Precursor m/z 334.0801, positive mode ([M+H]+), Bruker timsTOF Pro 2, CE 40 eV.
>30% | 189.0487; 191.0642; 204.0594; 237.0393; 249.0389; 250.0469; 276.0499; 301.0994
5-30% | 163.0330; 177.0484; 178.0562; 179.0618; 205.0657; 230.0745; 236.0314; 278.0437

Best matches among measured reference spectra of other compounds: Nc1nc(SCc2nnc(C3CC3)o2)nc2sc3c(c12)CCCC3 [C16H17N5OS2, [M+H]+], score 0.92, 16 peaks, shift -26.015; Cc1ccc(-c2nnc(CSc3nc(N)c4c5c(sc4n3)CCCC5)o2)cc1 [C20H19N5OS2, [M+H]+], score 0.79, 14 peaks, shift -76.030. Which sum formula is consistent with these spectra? C14H15N5OS2. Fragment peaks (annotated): 250.0469 C11H12N3S2+, 236.0314 C10H10N3S2+, 204.0594 C10H10N3S+, 191.0642 C10H11N2S+, 189.0487 C10H9N2S+. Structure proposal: Cc1nnc(CSc2nc(N)c3c4c(sc3n2)CCCC4)o1.
